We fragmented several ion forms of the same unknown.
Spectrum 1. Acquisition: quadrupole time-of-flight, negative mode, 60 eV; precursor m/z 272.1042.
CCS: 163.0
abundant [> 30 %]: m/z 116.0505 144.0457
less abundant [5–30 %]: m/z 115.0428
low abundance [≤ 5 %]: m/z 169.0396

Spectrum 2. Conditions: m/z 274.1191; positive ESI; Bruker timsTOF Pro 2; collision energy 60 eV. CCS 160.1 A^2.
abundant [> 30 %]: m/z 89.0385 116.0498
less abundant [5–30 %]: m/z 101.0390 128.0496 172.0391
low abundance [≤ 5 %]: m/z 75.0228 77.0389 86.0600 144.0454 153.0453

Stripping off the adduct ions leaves 273.1115 from 272.1042 as [M-H]-; 273.1118 from 274.1191 as [M+H]+.
- Empirical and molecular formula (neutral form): C14H15N3O3
- Annotate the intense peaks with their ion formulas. from the [M-H]- precursor, 144.0457 C9H6NO-, 116.0505 C8H6N-, 115.0428 C8H5N-
- Inferred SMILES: NC(=O)CCCNC(=O)c1cc2ccccc2[nH]c1=O
